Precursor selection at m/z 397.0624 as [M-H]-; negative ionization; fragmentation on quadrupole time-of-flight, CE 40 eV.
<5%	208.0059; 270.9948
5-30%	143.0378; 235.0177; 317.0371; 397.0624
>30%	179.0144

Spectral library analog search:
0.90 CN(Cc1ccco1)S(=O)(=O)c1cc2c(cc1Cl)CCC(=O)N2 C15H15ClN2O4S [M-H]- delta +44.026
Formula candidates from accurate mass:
C9H13F6N6O3P (+1.5 ppm), C17H19ClN2O5S (-1.6 ppm), C18H14F4N2O2S (-3.9 ppm), C9H19ClF3N6O2PS (+7.1 ppm); 235 CHNOPSFCl formulas within 10 ppm
Predicted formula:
C17H19ClN2O5S
Major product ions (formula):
317.0371 C12H14ClN2O4S-, 270.9948 C10H8ClN2O3S-, 235.0177 C10H7N2O3S-
SMILES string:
COCCN(Cc1ccco1)S(=O)(=O)c1cc2c(cc1Cl)CCC(=O)N2
